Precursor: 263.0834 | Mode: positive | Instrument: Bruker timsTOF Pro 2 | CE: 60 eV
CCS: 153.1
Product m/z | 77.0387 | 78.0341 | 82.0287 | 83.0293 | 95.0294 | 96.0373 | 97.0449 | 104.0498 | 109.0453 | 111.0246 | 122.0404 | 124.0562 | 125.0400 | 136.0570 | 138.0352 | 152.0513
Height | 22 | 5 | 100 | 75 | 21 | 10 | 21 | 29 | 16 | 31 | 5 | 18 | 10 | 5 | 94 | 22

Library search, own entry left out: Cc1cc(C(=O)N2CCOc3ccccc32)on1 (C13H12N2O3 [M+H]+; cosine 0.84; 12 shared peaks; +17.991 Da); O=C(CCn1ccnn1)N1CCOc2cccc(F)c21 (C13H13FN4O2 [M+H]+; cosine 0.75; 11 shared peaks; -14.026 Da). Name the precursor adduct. [M+H]+. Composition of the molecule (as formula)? C13H11FN2O3. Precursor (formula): C13H12FN2O3+. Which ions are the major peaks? 138.0352 C7H5FNO+; 111.0246 C6H4FO+; 104.0498 C7H6N+; 83.0293 C5H4F+; 82.0287 C4H4NO+. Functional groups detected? amide, benzene ring, aryl fluoride. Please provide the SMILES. Cc1cc(C(=O)N2CCOc3cc(F)ccc32)on1.
